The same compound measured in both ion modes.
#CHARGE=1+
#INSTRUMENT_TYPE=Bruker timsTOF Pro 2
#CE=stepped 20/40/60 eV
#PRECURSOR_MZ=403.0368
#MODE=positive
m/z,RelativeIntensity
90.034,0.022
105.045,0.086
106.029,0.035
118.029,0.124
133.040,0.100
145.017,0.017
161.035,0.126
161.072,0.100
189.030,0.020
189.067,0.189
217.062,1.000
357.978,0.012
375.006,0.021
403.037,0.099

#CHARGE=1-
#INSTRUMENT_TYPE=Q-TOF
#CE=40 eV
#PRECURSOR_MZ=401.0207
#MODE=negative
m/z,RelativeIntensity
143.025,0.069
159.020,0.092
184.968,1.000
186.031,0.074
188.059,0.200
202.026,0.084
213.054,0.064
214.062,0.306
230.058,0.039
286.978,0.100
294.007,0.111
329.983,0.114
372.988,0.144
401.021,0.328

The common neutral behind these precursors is 402.0295 from 403.0368 as [M+H]+; 402.0280 from 401.0207 as [M-H]-.
{"formula": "C18H12Cl2N4O3", "fragments": "from the [M-H]- precursor, 372.988 C16H7Cl2N4O3-; 184.968 C7H3Cl2N2-; 159.020 C8H3N2O2-; 143.025 C8H3N2O-", "smiles": "CCn1c(=O)[nH]c2cc(-c3nc(-c4c(Cl)cccc4Cl)no3)ccc2c1=O"}
